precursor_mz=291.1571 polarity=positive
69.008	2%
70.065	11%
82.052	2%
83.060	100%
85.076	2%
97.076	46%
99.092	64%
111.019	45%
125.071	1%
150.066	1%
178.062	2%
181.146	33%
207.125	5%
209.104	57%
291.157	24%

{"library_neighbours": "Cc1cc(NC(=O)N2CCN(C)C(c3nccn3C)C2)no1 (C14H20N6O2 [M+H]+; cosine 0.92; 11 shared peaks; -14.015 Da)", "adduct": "[M+H]+", "neutral_mass": "290.1491", "candidate_formulas": "C13H18N6O2 (+2.4 ppm), C17H22O4 (-6.8 ppm), C15H27ClOS (+9.3 ppm), C14H27O2PS (+9.9 ppm); 21 CHNOPSFCl formulas within 10 ppm", "formula": "C13H18N6O2", "precursor_ion": "C13H19N6O2+", "fragments": "209.104 C9H13N4O2+, 207.125 C10H15N4O+, 181.146 C9H17N4+, 111.019 C4H3N2O2+, 99.092 C5H11N2+, 97.076 C5H9N2+, 83.060 C4H7N2+, 70.065 C4H8N+", "smiles": "CN1CCN(C(=O)Nc2ccon2)CC1c1nccn1C", "instrument": "Bruker timsTOF Pro 2", "collision_energy": "stepped 20/40/60 eV", "ccs": "161.0"}
